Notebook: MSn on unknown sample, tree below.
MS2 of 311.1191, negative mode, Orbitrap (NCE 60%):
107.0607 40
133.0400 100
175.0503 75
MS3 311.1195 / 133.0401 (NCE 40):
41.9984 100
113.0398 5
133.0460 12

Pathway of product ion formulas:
C18H16FN2O2-, minus C11H11FO gives C7H5N2O-
adduct: [M-H]-
formula: C18H17FN2O2
smiles: CC(=O)Nc1cccc(NC(=O)C2(c3ccc(F)cc3)CC2)c1
